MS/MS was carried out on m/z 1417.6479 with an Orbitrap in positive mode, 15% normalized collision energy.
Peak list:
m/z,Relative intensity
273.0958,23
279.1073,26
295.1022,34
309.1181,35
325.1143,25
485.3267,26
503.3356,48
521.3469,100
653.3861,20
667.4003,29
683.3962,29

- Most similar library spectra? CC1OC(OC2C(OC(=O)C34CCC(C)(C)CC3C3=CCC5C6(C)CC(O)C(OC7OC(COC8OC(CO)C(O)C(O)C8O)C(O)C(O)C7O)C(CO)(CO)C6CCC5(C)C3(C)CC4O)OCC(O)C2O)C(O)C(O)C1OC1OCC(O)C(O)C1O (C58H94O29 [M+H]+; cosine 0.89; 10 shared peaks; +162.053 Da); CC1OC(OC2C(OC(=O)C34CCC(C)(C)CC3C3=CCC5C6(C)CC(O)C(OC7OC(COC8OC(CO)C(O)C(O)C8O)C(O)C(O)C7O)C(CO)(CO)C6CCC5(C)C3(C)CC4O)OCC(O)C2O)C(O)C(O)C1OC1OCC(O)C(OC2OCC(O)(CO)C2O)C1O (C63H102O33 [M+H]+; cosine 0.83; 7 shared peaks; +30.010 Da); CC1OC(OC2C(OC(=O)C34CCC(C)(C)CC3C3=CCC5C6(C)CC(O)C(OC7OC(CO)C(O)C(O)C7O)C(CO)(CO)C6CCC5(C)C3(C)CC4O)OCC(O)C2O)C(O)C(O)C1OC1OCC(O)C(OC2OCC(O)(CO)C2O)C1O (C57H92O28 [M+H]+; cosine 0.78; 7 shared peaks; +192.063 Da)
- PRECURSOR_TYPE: [M+H]+
- Determine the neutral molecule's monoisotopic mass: 1416.6409
- Determine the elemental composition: C64H104O34
- Assign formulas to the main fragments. 325.1143 C12H21O10+, 309.1181 C12H21O9+, 295.1022 C11H19O9+, 279.1073 C11H19O8+, 273.0958 C12H17O7+
- How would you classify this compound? Lipids and lipid-like molecules / Prenol lipids
- npclassifier: Terpenoids / Triterpenoids
- Key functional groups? ester, alcohol, glycoside
- Canonical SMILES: CC1OC(OC2C(OC(=O)C34CCC(C)(C)CC3C3=CCC5C6(C)CC(O)C(OC7OC(COC8OC(COC9OC(CO)C(O)C(O)C9O)C(O)C(O)C8O)C(O)C(O)C7O)C(CO)(CO)C6CCC5(C)C3(C)CC4O)OCC(O)C2O)C(O)C(O)C1OC1OCC(O)C(O)C1O
- Identify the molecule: Deapi-platycoside E
- source_family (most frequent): Campanulaceae
